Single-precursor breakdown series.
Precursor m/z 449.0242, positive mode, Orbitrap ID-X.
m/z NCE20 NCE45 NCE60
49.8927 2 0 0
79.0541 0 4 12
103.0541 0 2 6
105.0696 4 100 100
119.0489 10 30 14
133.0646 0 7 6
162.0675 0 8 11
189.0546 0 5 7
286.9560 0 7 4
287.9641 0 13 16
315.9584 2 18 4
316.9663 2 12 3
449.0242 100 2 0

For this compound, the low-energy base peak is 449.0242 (C20H18IO4+) and the high-energy base peak is 105.0696 (C8H9+).
{"adduct": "[M+H]+", "fragments": "316.9663 C11H10IO3+, 315.9584 C11H9IO3+, 287.9641 C10H9IO2+, 162.0675 C10H10O2+, 119.0489 C8H7O+, 105.0696 C8H9+, 79.0541 C6H7+", "formula": "C20H17IO4", "smiles": "Cc1ccc(C(=O)COc2ccc3c(C)c(C)c(=O)oc3c2I)cc1", "name": "8-iodo-3,4-dimethyl-7-[2-(4-methylphenyl)-2-oxoethoxy]-2H-chromen-2-one"}
